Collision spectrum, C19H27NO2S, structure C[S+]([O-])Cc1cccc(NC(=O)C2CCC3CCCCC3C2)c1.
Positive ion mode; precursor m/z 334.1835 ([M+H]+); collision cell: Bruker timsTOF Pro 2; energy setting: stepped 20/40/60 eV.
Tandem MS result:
{"peaks": [[77.0398, 24, "C6H5+"], [79.0557, 40, "C6H7+"], [81.0711, 72, "C6H9+"], [91.0553, 66, "C7H7+"], [93.0709, 71, "C7H9+"], [95.0869, 60, "C7H11+"], [106.0661, 63, "C7H8N+"], [107.0735, 29, "C7H9N+"], [107.0864, 34, "C8H11+"], [108.0816, 120, "C7H10N+"], [134.0609, 63, "C8H8NO+"], [135.1176, 177, "C10H15+"], [163.1126, 24, "C11H15O+"], [270.1859, 999, "C18H24NO+"], [334.1837, 206, "C19H28NO2S+"]]}
CCS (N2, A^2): 195.0
